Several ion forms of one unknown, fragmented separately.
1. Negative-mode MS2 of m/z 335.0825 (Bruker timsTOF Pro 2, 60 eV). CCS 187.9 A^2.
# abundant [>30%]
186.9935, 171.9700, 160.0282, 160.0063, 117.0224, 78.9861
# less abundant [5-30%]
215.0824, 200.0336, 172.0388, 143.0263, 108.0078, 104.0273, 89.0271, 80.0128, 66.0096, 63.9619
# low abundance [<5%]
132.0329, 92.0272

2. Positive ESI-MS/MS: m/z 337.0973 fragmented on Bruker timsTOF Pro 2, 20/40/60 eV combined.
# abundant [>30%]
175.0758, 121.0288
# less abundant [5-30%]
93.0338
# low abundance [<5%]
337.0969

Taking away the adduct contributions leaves 336.0898 from 335.0825 as [M-H]-; 336.0900 from 337.0973 as [M+H]+.
1. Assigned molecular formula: C14H16N4O4S
2. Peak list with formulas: from the [M-H]- precursor, 186.9935 C4H3N4O3S-, 117.0224 C2H5N4S-, 104.0273 C2H6N3S-, 78.9861 CH3O2S-, 66.0096 C2N3-
3. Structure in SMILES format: CS(=O)(=O)c1nnc(NC(=O)c2ccc(OCC3CC3)cc2)[nH]1
4. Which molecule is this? 4-(cyclopropylmethoxy)-N-(5-methanesulfonyl-4H-1,2,4-triazol-3-yl)benzamide
